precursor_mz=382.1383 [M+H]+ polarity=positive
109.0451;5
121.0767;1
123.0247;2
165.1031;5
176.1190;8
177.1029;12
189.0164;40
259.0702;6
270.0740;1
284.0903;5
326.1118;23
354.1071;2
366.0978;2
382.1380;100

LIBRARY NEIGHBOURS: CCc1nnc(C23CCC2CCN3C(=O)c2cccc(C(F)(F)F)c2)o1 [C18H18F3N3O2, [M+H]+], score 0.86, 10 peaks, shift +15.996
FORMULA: C18H18F3N3O3
RDBE: 10
SMILES: CCc1nnc(C23CCC2CCN3C(=O)c2ccc(OC(F)F)cc2F)o1
INSTRUMENT: Bruker timsTOF Pro 2
COLLISION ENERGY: 20 eV
CCS: 186.8
